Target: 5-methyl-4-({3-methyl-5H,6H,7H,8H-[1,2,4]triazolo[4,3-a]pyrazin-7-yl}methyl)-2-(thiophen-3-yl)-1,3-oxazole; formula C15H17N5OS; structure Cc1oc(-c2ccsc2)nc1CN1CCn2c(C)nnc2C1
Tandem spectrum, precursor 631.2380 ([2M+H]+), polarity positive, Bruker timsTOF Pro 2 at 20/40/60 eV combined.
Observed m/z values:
137.083 3 | 138.091 6 | 139.099 29 | 178.033 27 | 180.047 3 | 316.123 100
